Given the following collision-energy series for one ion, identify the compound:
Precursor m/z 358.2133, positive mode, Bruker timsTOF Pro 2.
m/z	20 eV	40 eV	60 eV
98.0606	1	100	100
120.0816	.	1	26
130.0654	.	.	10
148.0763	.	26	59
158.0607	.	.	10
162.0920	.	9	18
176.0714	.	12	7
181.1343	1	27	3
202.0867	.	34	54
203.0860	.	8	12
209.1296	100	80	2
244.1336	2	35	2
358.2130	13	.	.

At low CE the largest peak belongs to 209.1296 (C11H17N2O2+); by high CE, 98.0606 (C5H8NO+) is largest.
Adduct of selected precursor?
[M+H]+
Major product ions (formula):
244.1336 C15H18NO2+, 209.1296 C11H17N2O2+, 202.0867 C12H12NO2+, 181.1343 C10H17N2O+, 176.0714 C10H10NO2+, 162.0920 C10H12NO+, 148.0763 C9H10NO+, 130.0654 C9H8N+
Elemental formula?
C20H27N3O3
Enter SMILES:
Cc1ccc2c(c1)OCCN2C(=O)C1CCCN(C(=O)N2CCCC2)C1
